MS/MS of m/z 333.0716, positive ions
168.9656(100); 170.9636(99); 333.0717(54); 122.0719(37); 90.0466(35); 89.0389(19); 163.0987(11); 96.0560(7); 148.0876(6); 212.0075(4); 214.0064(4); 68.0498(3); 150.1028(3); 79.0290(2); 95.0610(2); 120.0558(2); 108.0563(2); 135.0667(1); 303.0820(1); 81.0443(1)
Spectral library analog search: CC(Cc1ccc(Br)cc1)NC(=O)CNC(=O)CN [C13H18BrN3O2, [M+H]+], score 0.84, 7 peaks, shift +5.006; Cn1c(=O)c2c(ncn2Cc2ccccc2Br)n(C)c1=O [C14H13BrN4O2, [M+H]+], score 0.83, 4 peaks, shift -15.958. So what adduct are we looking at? [M+H]+. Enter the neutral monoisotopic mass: 332.0637. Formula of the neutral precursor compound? C15H17BrN4. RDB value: 9. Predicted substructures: tertiary amine; benzene ring; piperazine; aryl bromide. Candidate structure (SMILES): Brc1ccccc1CN1CCN(c2cnccn2)CC1. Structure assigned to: 2-{4-[(2-bromophenyl)methyl]piperazin-1-yl}pyrazine. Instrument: Bruker timsTOF Pro 2. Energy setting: 20/40/60 eV combined. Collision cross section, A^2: 166.7.
